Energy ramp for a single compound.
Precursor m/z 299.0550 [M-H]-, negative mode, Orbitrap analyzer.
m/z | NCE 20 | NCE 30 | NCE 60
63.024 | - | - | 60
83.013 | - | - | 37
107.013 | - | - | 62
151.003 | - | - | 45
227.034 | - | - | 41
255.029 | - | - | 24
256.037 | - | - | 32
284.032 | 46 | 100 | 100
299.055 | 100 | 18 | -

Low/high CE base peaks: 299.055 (C16H11O6-) / 284.032 (C15H8O6-).
- Peak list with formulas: 284.032 C15H8O6-, 256.037 C14H8O5-, 255.029 C14H7O5-, 151.003 C7H3O4-, 107.013 C6H3O2-, 63.024 C5H3-
- Which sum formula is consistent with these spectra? C16H12O6
- To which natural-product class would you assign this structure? Shikimates and Phenylpropanoids > Flavonoids > Flavones
- Structure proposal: COc1ccc(-c2cc(=O)c3c(O)cc(O)cc3o2)cc1O
- Name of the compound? Diosmetin
- Organism(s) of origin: Salvia nutans, Salvia candidissima, among others
